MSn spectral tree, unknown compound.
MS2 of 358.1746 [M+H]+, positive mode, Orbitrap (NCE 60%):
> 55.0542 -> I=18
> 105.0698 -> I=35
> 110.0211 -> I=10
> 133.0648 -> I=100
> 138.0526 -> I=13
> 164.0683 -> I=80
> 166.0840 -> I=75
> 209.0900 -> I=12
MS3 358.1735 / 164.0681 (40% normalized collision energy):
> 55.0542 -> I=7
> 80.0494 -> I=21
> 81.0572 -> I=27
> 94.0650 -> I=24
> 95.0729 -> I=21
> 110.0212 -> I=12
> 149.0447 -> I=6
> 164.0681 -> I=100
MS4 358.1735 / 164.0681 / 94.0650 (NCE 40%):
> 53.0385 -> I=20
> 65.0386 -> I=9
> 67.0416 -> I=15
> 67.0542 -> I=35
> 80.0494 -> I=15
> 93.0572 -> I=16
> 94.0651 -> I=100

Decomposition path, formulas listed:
C17H23F3N3O2+, minus C10H14N2O2 gives C7H9F3N+, minus CHF3 gives C6H8N+
Question: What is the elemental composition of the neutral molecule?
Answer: C17H22F3N3O2
Question: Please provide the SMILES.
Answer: O=C(NCC1CCN(CC(F)(F)F)C1)NC1c2ccccc2CC1O
